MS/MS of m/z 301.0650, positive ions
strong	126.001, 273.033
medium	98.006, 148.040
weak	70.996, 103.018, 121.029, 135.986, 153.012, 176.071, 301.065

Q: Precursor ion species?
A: [M+H]+
Q: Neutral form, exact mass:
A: 300.0569
Q: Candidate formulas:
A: C10H15F3N2OS2 (-0.2 ppm), C9H18Cl2N4OS (-0.4 ppm), C23H8O (+0.7 ppm), C15H12N2O3S (+2.9 ppm); 62 CHNOPSFCl formulas within 10 ppm
Q: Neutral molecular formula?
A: C15H12N2O3S
Q: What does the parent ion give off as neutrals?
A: C2H4 (ethylene) to 273.033
Q: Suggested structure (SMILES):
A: CCOC(=O)c1ccc(Oc2ncnc3ccsc23)cc1
Q: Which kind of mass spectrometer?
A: Bruker timsTOF Pro 2
Q: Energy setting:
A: 40 eV
Q: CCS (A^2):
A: 174.9
